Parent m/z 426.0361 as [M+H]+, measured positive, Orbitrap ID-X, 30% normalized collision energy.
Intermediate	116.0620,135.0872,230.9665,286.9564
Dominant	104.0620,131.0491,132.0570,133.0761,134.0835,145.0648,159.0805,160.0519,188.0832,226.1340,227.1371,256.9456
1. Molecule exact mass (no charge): 425.0288
2. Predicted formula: C18H17FINO2
3. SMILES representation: C#CCOc1c(I)cc(CNc2ccc(F)cc2)cc1OCC
